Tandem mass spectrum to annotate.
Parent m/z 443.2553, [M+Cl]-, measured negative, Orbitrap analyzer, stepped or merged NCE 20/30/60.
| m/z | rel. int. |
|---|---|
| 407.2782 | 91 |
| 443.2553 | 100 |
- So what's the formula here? C24H40O5
- SMILES: C(C)(CCC(=O)O)C1CCC2C3C(O)CC4CC(O)CCC4(C)C3CC(O)C12C
- Natural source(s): Homo sapiens, Caenorhabditis elegans
